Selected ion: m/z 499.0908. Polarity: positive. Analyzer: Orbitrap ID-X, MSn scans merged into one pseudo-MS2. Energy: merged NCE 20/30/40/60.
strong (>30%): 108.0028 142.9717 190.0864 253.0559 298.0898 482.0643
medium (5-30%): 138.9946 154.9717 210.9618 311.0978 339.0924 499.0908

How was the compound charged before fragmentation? [M+H]+
Possible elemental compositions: C25H23ClN2O3S2 (-0.7 ppm), C15H25Cl2F5O8 (-2.3 ppm), C18H20ClN6O7P (+3.1 ppm), C15H24Cl2F4N6S2 (+3.7 ppm), C23H22ClF3N2OS2 (+4.2 ppm); 284 CHNOPSFCl formulas within 5 ppm
Which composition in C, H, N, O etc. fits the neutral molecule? C25H23ClN2O3S2
Which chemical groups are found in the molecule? lactam; ketone; aniline nitrogen; thioether; benzene ring; morpholine; thiophene
What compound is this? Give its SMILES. O=C1CC(c2ccc(N3CCOCC3)cc2)(c2ccsc2)NC(=O)C1Sc1ccccc1Cl
